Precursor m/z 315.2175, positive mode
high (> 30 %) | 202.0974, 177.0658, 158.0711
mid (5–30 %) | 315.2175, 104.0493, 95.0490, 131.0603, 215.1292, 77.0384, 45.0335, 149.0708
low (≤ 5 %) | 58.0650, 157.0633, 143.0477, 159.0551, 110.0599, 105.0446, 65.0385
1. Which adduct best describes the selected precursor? [M+H]+
2. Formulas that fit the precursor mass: C18H34S2 (+0.1 ppm), C18H26N4O (-1.4 ppm), C11H23FN10 (+3.5 ppm); 7 CHNOPSFCl formulas within 5 ppm
3. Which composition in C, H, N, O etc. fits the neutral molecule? C18H26N4O
4. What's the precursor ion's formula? C18H27N4O+
5. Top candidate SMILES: Cc1ccn2cc(C(=O)NCCN(C)C3CCCCC3)nc2c1
6. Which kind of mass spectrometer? Orbitrap ID-X, MSn scans merged into one pseudo-MS2
7. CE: NCE 20/30/40/60 merged
